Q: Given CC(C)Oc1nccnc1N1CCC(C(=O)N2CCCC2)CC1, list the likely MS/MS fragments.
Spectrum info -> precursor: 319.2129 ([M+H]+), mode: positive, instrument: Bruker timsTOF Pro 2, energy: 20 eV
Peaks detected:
peakList = {
    319.214: 1000,
    277.167: 525,
    206.093: 281,
    248.140: 206,
    178.098: 56,
    220.145: 29
}
